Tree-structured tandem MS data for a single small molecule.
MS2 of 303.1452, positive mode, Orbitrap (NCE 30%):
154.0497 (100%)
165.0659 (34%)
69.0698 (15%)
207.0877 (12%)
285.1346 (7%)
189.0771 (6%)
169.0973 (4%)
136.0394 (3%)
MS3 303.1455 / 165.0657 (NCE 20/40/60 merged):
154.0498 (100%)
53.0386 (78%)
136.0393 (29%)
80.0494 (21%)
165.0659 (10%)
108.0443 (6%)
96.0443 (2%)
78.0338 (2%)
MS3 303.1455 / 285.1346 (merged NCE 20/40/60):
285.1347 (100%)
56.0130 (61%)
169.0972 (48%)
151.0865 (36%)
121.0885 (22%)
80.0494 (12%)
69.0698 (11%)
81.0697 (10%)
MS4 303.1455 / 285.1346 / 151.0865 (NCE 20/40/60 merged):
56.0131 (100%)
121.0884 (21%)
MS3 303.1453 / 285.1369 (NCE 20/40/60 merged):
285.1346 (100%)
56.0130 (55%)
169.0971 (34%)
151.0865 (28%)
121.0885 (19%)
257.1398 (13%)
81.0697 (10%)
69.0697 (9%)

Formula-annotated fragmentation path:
C15H19N4O3+, minus C7H10N2O gives C8H9N2O2+
C15H19N4O3+, minus H2O gives C15H17N4O2+, minus C7H6N2O gives C8H11N2O+
adduct: [M+H]+
formula: C15H18N4O3
class: Carboxylic acids and derivatives / Carboxylic acid derivatives
smiles: O=C(NCc1noc(C2CCCC2)n1)c1coc(C2CC2)n1
